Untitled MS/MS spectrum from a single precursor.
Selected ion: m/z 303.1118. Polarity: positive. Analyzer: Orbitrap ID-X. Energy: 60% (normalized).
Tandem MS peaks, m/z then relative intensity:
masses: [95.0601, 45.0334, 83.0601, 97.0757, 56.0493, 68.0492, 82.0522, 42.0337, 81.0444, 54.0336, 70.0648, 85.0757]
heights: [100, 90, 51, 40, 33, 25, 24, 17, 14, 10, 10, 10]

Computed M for [M+H]+: 303.1118 - 1.0073 = 302.1045
26 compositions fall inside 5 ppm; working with C11H18N4O4S (-1.2 ppm; RDBE 5).
Peak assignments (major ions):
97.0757 C5H9N2+, loss of C6H10N2O4S
95.0601 C5H7N2+, loss of C6H12N2O4S
83.0601 C4H7N2+, loss of C7H12N2O4S
82.0522 C4H6N2+, loss of C7H13N2O4S
68.0492 C4H6N+, loss of C7H13N3O4S
56.0493 C3H6N+, loss of C8H13N3O4S
45.0334 C2H5O+, loss of C9H14N4O3S
Best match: 2-methoxy-1-{4-[(1-methyl-1H-imidazol-4-yl)sulfonyl]piperazin-1-yl}ethan-1-one (C11H18N4O4S), SMILES O=C(COC)N1CCN(S(=O)(=O)c2cn(C)cn2)CC1
